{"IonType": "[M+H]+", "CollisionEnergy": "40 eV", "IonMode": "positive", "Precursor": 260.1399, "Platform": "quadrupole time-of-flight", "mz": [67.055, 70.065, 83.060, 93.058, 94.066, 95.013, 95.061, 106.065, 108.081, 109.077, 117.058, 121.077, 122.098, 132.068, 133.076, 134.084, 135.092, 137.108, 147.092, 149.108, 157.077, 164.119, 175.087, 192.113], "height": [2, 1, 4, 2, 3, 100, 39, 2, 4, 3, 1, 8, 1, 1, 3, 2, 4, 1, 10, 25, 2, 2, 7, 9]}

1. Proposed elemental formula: C14H17N3O2
2. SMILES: Cc1cc(C2CCCN(C(=O)c3ccco3)C2)n[nH]1
3. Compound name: 1-(furan-2-carbonyl)-3-(5-methyl-1H-pyrazol-3-yl)piperidine
